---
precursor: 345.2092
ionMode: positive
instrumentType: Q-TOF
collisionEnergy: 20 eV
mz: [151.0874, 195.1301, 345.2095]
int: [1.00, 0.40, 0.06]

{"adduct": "[M+H]+", "neutral_mass": "344.2012", "formula": "C19H25FN4O", "precursor_ion": "C19H26FN4O+", "fragments": "195.1301 C11H16FN2+, 151.0874 C8H11N2O+", "smiles": "Cc1n[nH]c(C(C)C)c1C(=O)N1CCN(Cc2cccc(F)c2)CC1"}
